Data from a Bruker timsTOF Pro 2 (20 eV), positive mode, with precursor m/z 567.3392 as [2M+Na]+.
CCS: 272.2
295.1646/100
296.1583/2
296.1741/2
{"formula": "C14H20N6"}
